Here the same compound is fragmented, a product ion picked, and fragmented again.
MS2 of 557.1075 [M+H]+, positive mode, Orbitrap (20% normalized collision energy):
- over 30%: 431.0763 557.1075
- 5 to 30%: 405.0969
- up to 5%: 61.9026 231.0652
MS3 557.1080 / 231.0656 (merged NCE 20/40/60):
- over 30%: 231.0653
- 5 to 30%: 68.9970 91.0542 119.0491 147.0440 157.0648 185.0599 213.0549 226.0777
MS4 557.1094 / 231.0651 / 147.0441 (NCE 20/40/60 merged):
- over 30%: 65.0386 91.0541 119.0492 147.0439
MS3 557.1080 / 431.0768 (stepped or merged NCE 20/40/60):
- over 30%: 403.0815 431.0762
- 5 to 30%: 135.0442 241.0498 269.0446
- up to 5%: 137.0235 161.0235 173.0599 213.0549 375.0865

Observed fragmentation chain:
C30H21O11+, minus C17H10O7 gives C13H11O4+, minus C4H4O2 gives C9H7O2+
C30H21O11+, minus C6H6O3 gives C24H15O8+
Question: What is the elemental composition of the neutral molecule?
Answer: C30H20O11
Question: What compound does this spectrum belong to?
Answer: 3'-Hydroxy-Volkensiflavon
Question: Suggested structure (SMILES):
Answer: O=C1c2c(O)cc(O)cc2OC(c2ccc(O)c(O)c2)C1c1c(O)cc(O)c2c(=O)cc(-c3ccc(O)cc3)oc12
